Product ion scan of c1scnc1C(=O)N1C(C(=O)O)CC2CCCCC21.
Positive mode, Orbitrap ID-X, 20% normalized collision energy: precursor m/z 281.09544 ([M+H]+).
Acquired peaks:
{235.09004|999; 281.09587|305; 129.01163|240; 155.02733|53; 107.08546|50; 135.08035|31; 129.99573|24}
